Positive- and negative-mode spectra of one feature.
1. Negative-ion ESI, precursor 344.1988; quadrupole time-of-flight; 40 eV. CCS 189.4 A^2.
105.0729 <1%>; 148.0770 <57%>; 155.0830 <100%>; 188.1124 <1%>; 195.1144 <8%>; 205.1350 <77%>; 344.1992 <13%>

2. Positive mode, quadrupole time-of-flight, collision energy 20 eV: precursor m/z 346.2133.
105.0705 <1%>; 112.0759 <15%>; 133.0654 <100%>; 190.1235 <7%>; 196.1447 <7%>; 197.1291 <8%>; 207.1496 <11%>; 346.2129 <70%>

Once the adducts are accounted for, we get 345.2061 from 344.1988 as [M-H]-, 345.2060 from 346.2133 as [M+H]+.
Which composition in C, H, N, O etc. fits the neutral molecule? C19H27N3O3
Peak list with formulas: from the [M-H]- precursor, 205.1350 C12H17N2O-; 195.1144 C10H15N2O2-; 155.0830 C7H11N2O2-; 148.0770 C9H10NO-
Connectivity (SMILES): CCc1ccc(C(=O)NC(C)CNC(=O)C2CCCC(=O)N2C)cc1
